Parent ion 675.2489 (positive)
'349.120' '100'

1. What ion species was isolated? [2M+Na]+
2. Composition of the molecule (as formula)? C15H22N2O4S
3. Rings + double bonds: 6
4. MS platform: Bruker timsTOF Pro 2
5. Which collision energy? 20/40/60 eV combined
6. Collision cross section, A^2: 257.9
